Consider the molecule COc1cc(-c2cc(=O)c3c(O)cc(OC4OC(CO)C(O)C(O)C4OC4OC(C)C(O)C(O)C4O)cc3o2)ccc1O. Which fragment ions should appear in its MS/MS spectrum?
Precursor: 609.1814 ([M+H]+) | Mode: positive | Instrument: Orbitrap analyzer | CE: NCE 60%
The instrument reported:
strong (>30%): 286.047 [C15H10O6+] 301.071 [C16H13O6+]
medium (5-30%): 258.052 [C14H10O5+]
